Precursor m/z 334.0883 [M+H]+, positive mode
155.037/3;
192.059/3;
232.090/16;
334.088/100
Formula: C15H16ClN5S
Precursor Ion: C15H17ClN5S+
Rdbe: 10
Smiles: Cc1sc2ncnc(N3CC(Cn4cc(Cl)cn4)C3)c2c1C
Instrument: Orbitrap ID-X
Collision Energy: NCE 20
